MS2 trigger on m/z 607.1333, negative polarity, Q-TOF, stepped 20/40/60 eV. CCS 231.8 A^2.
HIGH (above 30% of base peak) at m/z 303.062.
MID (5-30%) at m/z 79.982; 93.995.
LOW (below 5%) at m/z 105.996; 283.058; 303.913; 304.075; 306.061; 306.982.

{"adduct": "[2M-H]-", "formula": "C12H14F2N2O3S", "precursor_ion": "C24H27F4N4O6S2-", "fragments": "303.062 C12H13F2N2O3S-; 79.982 H2NO2S-", "groups": "amide; sulfonamide; benzene ring; aryl fluoride", "smiles": "NS(=O)(=O)CCNC(=O)C1CC1c1cc(F)ccc1F"}
